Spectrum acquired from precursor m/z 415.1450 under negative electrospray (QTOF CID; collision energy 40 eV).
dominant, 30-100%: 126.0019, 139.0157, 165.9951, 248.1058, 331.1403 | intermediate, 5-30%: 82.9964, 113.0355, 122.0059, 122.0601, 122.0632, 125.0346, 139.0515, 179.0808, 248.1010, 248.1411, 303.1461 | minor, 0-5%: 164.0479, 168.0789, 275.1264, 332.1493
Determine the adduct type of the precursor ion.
[M-H]-
Q: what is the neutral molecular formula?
C20H24N4O4S
Structure, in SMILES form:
COc1cccc(N2CCN(C(=O)CNC(=O)CNC(=O)c3cccs3)CC2)c1
